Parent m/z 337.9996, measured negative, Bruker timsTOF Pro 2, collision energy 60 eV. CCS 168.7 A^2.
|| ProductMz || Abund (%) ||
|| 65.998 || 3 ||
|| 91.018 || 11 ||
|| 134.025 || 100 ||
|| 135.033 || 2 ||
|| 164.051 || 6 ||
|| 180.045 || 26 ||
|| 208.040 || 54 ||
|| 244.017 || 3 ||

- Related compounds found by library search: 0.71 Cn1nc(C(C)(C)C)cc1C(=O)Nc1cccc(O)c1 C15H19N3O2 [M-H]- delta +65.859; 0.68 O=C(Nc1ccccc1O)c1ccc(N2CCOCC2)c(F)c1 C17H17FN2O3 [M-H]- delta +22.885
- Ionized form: [M-H]-
- What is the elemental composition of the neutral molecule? C15H11Cl2NO4
- What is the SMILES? O=C(O)COc1cccc(NC(=O)c2cccc(Cl)c2Cl)c1
- Compound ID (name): 2-[3-(2,3-dichlorobenzamido)phenoxy]acetic acid
